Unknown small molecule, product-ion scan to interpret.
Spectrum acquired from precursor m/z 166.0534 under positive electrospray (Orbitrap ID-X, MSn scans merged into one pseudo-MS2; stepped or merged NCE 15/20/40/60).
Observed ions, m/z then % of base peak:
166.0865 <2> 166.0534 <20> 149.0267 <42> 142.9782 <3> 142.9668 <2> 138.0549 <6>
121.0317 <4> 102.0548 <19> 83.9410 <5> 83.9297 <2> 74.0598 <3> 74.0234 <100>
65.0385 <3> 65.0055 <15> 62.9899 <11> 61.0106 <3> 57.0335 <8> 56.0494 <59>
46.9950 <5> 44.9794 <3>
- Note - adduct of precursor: [M+H]+
- What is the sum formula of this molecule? C5H11NO3S
- Identify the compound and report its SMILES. C[S+]([O-])CCC(N)C(=O)O
- Name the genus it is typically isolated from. Bombyx
